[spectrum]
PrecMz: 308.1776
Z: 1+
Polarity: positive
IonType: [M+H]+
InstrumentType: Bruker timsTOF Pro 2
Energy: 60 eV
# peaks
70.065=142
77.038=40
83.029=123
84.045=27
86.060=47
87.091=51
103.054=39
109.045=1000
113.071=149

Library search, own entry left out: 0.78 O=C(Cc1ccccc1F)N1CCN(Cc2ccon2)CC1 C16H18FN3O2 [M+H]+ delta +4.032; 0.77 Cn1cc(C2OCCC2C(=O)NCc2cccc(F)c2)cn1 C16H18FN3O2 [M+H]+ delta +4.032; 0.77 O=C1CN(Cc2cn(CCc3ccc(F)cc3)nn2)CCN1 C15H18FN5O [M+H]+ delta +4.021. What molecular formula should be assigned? C16H22FN3O2. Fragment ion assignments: 113.071 C5H9N2O+, 109.045 C7H6F+, 70.065 C4H8N+. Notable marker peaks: 109.045 = fluorobenzyl, 77.038 = phenyl. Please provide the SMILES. CC1CN(C(=O)NCC(C)(C)c2cccc(F)c2)CC(=O)N1. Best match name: N-[2-(3-fluorophenyl)-2-methylpropyl]-3-methyl-5-oxopiperazine-1-carboxamide.
